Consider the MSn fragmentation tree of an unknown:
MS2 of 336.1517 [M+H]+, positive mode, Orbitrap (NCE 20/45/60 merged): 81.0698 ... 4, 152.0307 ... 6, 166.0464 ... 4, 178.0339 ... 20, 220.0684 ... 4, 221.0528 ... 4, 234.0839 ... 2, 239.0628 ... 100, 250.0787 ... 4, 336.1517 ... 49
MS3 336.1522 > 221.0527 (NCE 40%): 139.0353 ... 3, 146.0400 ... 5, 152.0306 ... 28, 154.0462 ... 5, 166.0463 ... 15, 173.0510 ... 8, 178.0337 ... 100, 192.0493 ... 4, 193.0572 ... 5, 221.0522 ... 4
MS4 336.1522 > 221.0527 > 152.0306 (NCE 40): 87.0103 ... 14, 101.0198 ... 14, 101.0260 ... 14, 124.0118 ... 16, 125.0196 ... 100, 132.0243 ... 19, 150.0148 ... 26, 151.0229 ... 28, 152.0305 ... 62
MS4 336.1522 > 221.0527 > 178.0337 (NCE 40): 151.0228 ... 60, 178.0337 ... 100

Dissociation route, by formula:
C17H20F2N3O2+ -(C6H13NO)-> C11H7F2N2O+ -(C2H3O)-> C9H4F2N2+
Q: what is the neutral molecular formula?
C17H19F2N3O2
Can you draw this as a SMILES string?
Cc1cc(C(=O)NCC2CCCOC2)nn1-c1ccc(F)cc1F
